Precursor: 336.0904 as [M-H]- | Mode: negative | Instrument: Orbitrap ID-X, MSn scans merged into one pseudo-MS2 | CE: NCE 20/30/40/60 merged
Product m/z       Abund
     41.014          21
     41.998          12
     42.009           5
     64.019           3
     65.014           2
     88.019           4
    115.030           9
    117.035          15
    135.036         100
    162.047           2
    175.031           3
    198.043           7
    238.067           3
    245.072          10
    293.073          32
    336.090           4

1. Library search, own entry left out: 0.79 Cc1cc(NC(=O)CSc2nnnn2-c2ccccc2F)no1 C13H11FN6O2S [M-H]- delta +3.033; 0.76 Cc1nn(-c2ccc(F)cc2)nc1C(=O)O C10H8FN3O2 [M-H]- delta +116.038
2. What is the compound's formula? C17H12FN5O2
3. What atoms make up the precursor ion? C17H11FN5O2-
4. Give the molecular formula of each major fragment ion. 117.035 C8H5O-, 41.998 CNO-
5. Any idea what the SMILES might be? n1(-c2ccc(F)cc2)nnnc1CNC(=O)c1cc2ccccc2o1
